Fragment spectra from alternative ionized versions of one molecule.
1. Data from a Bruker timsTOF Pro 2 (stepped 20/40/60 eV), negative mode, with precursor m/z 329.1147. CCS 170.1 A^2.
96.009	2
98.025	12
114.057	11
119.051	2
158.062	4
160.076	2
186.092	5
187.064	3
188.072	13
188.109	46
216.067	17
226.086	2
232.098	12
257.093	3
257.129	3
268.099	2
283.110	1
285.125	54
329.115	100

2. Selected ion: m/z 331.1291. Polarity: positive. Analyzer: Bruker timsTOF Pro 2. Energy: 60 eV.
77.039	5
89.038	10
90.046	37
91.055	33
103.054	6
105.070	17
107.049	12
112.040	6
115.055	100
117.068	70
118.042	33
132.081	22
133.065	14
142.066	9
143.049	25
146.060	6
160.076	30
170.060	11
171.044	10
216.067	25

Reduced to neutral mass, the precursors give 330.1220 from 329.1147 as [M-H]-; 330.1218 from 331.1291 as [M+H]+.
{"formula": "C17H18N2O5", "fragments": "from the [M+H]+ precursor, 160.076 C10H10NO+, 118.042 C8H6O+, 115.055 C9H7+, 91.055 C7H7+, 90.046 C7H6+", "smiles": "c1cc(CC2CC(=O)NC2=O)ccc1C(=O)N1CCCC1C(=O)O"}
